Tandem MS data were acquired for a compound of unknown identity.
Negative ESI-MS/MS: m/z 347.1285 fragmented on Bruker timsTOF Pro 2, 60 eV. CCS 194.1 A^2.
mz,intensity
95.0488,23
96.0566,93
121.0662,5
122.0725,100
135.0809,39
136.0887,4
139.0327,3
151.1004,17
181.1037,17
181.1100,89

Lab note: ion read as [M-H]-, so M = 347.1285 + 1.0073 = 348.1358 Da.
Mass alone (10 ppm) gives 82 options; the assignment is C17H21ClN4O2, error +1.4 ppm, RDBE 9.
Product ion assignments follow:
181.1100 C8H13N4O-, loss of C9H7ClO
139.0327 C8H8Cl-, loss of C9H12N4O2
136.0887 C7H10N3-, loss of C10H10ClNO2
135.0809 C9H11O-, loss of C8H9ClN4O
122.0725 C6H8N3-, loss of C11H12ClNO2
96.0566 C4H6N3-, loss of C13H14ClNO2
95.0488 C6H7O-, loss of C11H13ClN4O
The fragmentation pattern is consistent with Cc1ccc(CC(=O)NCC2CCOC2c2nnc(C)[nH]2)c(Cl)c1, formula C17H21ClN4O2.
